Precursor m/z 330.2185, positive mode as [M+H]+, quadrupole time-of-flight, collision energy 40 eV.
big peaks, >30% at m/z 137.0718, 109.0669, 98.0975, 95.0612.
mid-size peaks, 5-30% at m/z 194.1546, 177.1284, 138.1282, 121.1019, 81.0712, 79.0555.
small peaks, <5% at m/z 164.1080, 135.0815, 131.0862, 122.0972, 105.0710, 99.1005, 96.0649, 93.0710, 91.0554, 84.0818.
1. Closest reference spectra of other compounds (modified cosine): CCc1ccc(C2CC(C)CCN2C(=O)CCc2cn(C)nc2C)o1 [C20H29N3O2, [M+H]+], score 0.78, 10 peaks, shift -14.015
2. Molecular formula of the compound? C19H27N3O2
3. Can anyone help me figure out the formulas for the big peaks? 194.1546 C12H20NO+; 177.1284 C12H17O+; 138.1282 C9H16N+; 137.0718 C7H9N2O+; 109.0669 C7H9O+; 98.0975 C6H12N+; 95.0612 C5H7N2+; 81.0712 C6H9+
4. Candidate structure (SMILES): CCc1ccc(C2CCCCCN2C(=O)CCc2cnn(C)c2)o1
